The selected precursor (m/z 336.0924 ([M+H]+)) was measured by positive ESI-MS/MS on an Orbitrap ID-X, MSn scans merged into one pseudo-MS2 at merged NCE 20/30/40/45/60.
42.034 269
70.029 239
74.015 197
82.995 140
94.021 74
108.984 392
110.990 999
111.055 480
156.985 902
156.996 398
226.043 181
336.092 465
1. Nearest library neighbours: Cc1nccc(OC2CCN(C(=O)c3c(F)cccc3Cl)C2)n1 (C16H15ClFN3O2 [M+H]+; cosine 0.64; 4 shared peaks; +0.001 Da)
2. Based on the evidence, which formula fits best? C16H18ClN3OS
3. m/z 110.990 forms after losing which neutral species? C11H16ClN3
4. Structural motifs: amide; tertiary amine; aniline nitrogen; benzene ring; piperazine; thiophene; aryl chloride
5. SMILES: CN1CCN(c2c(Cl)cccc2NC(=O)c2cccs2)CC1
